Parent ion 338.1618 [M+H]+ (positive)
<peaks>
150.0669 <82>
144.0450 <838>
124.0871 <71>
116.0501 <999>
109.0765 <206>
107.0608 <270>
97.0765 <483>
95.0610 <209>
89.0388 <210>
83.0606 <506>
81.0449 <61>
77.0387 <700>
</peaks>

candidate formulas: C18H19N5O2 (+1.9 ppm), C9H22F3N5O5 (-8.2 ppm), C11H24N5O5P (+9.0 ppm), C15H20F5N3 (-9.5 ppm); 38 CHNOPSFCl formulas within 10 ppm
formula: C18H19N5O2
fragments: 144.0450 C9H6NO+; 116.0501 C8H6N+; 77.0387 C6H5+
smiles: Cn1ccnc1C1CNCCN1C(=O)c1cc(-c2ccccc2)no1
instrument: Bruker timsTOF Pro 2
collision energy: 60 eV
ccs: 186.9
